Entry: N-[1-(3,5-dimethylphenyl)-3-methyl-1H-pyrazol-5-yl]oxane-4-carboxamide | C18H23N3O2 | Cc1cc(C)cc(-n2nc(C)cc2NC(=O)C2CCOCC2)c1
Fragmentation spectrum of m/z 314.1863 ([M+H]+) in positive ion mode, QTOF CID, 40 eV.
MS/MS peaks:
mz 85.0651 intens 3 "C5H9O+"; mz 120.0813 intens 3
mz 134.0972 intens 8; mz 144.0811 intens 3
mz 145.0841 intens 3; mz 146.0847 intens 24
mz 161.1081 intens 19; mz 185.1079 intens 2 "C12H13N2+"
mz 202.1346 intens 100 "C12H16N3+"; mz 314.1862 intens 2 "C18H24N3O2+"
Ion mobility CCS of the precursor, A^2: 178.9
